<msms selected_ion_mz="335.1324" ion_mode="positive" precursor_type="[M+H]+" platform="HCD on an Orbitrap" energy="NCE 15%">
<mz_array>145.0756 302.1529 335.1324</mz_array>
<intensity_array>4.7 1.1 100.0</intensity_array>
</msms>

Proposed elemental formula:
C19H18N4S
Precursor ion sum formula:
C19H19N4S+
Main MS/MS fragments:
145.0756 C9H9N2+
Compound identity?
2-{[(5-methyl-1H-benzimidazol-2-yl)methyl]sulfanyl}-5,6,7,8-tetrahydro-3-quinolinecarbonitrile
SMILES:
Cc1ccc2nc(CSc3nc4c(cc3C#N)CCCC4)[nH]c2c1
